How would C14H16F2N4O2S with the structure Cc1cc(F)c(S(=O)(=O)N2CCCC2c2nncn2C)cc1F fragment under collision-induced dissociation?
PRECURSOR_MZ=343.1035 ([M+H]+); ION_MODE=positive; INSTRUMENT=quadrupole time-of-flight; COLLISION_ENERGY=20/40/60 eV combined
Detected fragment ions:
84.0563,92 <C3H6N3+> | 101.0206,68 | 107.0300,52 | 115.0365,91 <C6H5F2+> | 127.0365,650 <C7H5F2+> | 143.0314,258 | 155.0429,99 | 190.9985,732 <C7H5F2O2S+> | 260.0562,999 <C11H12F2NO2S+> | 343.1038,846 <C14H17F2N4O2S+>
CCS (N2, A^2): 171.6
